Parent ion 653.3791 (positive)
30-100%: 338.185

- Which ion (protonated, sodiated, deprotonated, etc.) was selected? [2M+Na]+
- State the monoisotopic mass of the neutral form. 315.1947
- Top-ranked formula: C18H25N3O2
- MS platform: Bruker timsTOF Pro 2
- Which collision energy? 60 eV
- CCS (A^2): 265.9
